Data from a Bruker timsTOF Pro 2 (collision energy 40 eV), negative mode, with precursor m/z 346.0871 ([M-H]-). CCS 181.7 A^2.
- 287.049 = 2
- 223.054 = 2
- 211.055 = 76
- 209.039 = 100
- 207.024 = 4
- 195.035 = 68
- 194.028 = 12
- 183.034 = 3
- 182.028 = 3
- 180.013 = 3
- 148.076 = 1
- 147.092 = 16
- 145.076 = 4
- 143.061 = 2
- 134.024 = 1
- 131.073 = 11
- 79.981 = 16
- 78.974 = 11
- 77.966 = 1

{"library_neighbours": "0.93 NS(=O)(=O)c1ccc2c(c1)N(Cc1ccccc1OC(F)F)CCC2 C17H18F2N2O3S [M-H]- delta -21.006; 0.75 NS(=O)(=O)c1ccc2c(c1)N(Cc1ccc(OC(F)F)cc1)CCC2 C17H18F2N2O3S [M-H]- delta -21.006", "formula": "C16H17N3O4S", "precursor_ion": "C16H16N3O4S-", "smiles": "c1(CN2CCCc3ccc(S(N)(=O)=O)cc32)ccccc1[N+](=O)[O-]"}
